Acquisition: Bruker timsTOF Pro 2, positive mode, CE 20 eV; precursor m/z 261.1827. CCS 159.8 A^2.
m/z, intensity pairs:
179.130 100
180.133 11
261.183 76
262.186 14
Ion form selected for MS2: [M+H]+
Neutral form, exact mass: 260.1749
Candidate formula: C13H20N6
Contained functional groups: pyrazole, pyrimidine
Candidate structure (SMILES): Cc1cnn(CCNc2nc(C)cc(N(C)C)n2)c1
